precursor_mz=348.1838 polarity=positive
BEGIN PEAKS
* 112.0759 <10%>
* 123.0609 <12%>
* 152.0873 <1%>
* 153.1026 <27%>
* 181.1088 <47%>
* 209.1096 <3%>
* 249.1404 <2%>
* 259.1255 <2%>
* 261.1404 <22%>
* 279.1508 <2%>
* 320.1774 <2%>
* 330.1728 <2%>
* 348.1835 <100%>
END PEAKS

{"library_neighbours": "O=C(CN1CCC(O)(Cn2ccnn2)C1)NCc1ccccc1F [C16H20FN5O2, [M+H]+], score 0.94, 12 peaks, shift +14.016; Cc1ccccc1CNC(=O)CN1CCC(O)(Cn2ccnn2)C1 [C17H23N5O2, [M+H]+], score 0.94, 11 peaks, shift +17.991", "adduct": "[M+H]+", "formula": "C17H22FN5O2", "fragments": "261.1404 C15H18FN2O+; 181.1088 C8H13N4O+; 153.1026 C8H13N2O+; 123.0609 C8H8F+; 112.0759 C6H10NO+", "name": "N-[(3-fluoro-4-methylphenyl)methyl]-2-{3-hydroxy-3-[(1H-1,2,3-triazol-1-yl)methyl]pyrrolidin-1-yl}acetamide", "smiles": "OC1(Cn2ccnn2)CCN(CC(=O)NCc2ccc(C)c(F)c2)C1", "instrument": "Bruker timsTOF Pro 2", "collision_energy": "20 eV", "ccs": "188.7"}
